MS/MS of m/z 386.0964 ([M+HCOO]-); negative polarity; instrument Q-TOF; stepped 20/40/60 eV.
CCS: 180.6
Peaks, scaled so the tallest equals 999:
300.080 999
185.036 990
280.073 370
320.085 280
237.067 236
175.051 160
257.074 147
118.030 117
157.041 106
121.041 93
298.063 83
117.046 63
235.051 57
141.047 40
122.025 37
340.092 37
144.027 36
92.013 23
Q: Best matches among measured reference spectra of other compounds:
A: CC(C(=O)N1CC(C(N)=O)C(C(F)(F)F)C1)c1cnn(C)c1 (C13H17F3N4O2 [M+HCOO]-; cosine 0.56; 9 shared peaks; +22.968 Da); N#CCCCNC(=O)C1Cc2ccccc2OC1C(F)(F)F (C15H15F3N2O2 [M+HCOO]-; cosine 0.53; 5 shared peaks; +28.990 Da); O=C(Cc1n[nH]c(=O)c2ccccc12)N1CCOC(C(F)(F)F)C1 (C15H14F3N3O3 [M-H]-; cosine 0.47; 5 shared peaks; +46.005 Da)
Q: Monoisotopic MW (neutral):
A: 341.0987
Q: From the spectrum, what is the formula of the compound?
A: C15H14F3N3O3
Q: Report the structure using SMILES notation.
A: N#Cc1ccccc1OCC(=O)N1CC(C(N)=O)C(C(F)(F)F)C1
Q: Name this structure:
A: (3S,4S)-1-[2-(2-cyanophenoxy)acetyl]-4-(trifluoromethyl)pyrrolidine-3-carboxamide
